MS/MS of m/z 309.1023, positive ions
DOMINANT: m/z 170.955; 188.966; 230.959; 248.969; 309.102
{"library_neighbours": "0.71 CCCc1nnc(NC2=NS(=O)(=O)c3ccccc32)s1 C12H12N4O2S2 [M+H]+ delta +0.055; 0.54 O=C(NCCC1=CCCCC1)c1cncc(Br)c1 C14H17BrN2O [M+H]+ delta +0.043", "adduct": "[M+Na]+", "neutral_mass": "286.1140", "candidate_formulas": "C8H22N4O3S2 (-0.9 ppm), C10H21Cl2FN4 (+1.2 ppm), C9H15FN8S (+2.2 ppm), C16H18N2OS (-3.2 ppm), C16H15FN2O2 (+4.6 ppm); 16 CHNOPSFCl formulas within 5 ppm", "formula": "C16H18N2OS", "instrument": "Orbitrap ID-X", "collision_energy": "20% (normalized)"}
